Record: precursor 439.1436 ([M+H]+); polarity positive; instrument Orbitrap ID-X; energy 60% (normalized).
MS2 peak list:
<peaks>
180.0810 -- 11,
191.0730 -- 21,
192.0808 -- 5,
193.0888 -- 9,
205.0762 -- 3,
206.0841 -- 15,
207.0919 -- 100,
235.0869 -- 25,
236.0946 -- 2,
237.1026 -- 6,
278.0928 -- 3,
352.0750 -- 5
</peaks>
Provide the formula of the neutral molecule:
C22H22N4O4S
Deduced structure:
O=C1Nc2ccc(CN3C(=O)CSC3=O)cc2C1=Cc1cc(CN2CCOCC2)c[nH]1
